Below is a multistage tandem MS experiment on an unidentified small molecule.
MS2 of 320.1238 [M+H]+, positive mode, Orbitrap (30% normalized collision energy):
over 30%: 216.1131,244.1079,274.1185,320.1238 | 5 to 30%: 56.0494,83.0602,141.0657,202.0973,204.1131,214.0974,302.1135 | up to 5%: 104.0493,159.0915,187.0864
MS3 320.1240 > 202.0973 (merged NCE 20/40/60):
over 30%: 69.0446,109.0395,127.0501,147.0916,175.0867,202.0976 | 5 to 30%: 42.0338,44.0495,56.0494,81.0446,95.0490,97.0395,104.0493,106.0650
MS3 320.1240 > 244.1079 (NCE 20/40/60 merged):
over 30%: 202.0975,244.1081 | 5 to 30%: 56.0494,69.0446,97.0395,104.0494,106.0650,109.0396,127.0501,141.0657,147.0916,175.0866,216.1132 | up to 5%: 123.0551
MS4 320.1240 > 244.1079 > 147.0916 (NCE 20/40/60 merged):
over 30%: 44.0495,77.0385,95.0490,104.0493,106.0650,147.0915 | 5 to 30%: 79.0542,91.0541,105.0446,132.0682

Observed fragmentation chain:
C15H18N3O5+ -(C4H6O4)-> C11H12N3O+
C15H18N3O5+ -(C2H4O3)-> C13H14N3O2+ -(C4H3NO2)-> C9H11N2+
- Elemental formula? C15H17N3O5
- Structure, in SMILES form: n1(C)c(C)c(NC(=O)COCC(=O)O)c(=O)n1-c1ccccc1
